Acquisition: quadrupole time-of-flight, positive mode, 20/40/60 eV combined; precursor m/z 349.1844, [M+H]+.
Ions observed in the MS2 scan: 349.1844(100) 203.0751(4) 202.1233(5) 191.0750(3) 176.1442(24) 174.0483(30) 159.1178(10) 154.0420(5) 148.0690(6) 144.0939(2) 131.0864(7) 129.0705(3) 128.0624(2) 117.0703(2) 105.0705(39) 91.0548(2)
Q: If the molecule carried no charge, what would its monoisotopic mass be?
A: 348.1762
Q: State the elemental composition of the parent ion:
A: C18H23F2N4O+
Q: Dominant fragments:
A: 174.0483 C6H6F2N3O+; 154.0420 C6H5FN3O+; 148.0690 C5H8F2N3+
Q: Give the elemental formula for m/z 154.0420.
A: C6H5FN3O+
Q: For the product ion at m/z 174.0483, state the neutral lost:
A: C12H17N
Q: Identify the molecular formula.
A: C18H22F2N4O
Q: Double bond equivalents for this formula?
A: 9
Q: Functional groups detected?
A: urea, benzene ring, pyrrolidine, pyrazole
Q: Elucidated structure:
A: Cc1ccccc1CC1CCCN1C(=O)Nc1ccn(CC(F)F)n1
